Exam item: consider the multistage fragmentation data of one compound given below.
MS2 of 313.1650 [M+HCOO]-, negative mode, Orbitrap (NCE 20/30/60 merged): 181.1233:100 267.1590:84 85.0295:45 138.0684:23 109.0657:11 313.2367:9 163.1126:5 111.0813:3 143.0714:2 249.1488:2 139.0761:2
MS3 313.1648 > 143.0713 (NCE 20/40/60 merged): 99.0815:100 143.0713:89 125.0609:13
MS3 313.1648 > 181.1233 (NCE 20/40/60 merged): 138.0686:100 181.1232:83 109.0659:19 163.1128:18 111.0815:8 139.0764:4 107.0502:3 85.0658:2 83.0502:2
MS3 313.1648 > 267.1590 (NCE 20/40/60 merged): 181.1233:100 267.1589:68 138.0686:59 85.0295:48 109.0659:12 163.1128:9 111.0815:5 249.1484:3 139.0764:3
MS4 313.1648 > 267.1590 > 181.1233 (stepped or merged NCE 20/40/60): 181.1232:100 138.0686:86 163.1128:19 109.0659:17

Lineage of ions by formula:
C16H25O6- -(C9H14O3)-> C7H11O3-
C16H25O6- -(C5H8O4)-> C11H17O2-
C16H25O6- -(CH2O2)-> C15H23O4- -(C4H6O2)-> C11H17O2-
- what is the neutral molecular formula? C15H24O4
- Chemical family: Monoterpenoids
- Compound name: Acoric acid
- Annotated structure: CC(C)C(=O)C1(C(C)CC(=O)O)CCC(C)C(=O)C1
